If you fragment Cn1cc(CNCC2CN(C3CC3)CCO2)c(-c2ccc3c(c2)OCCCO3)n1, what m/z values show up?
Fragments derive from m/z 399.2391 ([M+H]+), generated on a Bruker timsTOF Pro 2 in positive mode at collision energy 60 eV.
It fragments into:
145.0766:267[C9H9N2+] 157.0772:337[C10H9N2+] 173.0713:312[C10H9N2O+] 174.0556:402 185.0721:604[C11H9N2O+] 187.0525:240 188.0730:186 202.0743:530[C11H10N2O2+] 202.0868:298 215.0829:301[C12H11N2O2+] 228.0900:204[C13H12N2O2+] 243.1133:999[C14H15N2O2+]
